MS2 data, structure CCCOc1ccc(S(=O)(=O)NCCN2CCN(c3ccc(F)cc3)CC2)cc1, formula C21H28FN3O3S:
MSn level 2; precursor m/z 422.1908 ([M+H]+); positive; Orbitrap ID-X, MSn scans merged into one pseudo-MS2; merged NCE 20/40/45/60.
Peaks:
Masse 65.0385 Int. 9 = C5H5+; Masse 70.0650 Int. 15 = C4H8N+; Masse 75.0228 Int. 8 = C6H3+; Masse 84.0807 Int. 28 = C5H10N+; Masse 109.0283 Int. 8; Masse 113.0396 Int. 9; Masse 122.0399 Int. 24 = C7H5FN+; Masse 123.0351 Int. 13; Masse 150.0713 Int. 20 = C9H9FN+; Masse 156.9953 Int. 8 = C6H5O3S+; Masse 178.0901 Int. 18; Masse 193.1135 Int. 23 = C11H14FN2+; Masse 199.0424 Int. 16 = C9H11O3S+; Masse 207.1293 Int. 29 = C12H16FN2+; Masse 242.0847 Int. 6 = C11H16NO3S+; Masse 422.1900 Int. 100 = C21H29FN3O3S+
